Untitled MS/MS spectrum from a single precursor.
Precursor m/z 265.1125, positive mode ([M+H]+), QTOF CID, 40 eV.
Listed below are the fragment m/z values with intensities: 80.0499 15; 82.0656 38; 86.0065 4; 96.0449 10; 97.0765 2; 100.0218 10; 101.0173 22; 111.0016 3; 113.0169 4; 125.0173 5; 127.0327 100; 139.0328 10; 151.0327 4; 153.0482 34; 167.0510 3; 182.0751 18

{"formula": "C12H16N4OS", "smiles": "Cc1cnc(CN2CCN(c3nccs3)CC2)o1"}
